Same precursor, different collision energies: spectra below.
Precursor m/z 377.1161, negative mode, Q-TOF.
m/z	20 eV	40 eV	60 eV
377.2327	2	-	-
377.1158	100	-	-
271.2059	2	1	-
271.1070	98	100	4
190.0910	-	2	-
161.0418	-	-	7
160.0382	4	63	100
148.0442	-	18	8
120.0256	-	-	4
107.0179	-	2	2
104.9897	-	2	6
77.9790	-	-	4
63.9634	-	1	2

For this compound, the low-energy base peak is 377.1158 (C16H20F3N2O3S-) and the high-energy base peak is 160.0382 (C7H5F3N-).
adduct: [M-H]-
fragments: 271.1070 C13H14F3N2O-, 160.0382 C7H5F3N-, 148.0442 C5H10NO2S-
formula: C16H21F3N2O3S
name: 1-(propane-1-sulfonyl)-N-[3-(trifluoromethyl)phenyl]piperidine-3-carboxamide
smiles: CCCS(=O)(=O)N1CCCC(C(=O)Nc2cccc(C(F)(F)F)c2)C1
